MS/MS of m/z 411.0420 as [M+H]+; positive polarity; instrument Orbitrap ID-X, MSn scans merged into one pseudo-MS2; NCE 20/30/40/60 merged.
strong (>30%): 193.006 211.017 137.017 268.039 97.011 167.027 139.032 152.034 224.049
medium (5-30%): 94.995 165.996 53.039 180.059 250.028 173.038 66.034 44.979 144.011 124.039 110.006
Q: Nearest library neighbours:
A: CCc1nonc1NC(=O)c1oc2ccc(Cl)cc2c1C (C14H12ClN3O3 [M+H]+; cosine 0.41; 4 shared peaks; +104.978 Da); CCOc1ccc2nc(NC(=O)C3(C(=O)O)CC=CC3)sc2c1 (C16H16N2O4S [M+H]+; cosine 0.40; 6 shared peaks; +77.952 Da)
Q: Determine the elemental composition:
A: C15H14N4O6S2
Q: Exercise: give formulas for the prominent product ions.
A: 268.039 C10H10N3O4S+, 211.017 C8H7N2O3S+, 193.006 C8H5N2O2S+, 167.027 C7H7N2OS+, 137.017 C6H5N2S+
Q: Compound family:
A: Lactams / Beta lactams
Q: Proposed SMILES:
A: Nc1nc(C(=CCC(=O)O)C(=O)NC2C(=O)N3C(C(=O)O)=CCSC23)cs1
Q: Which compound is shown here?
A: ceftibuten
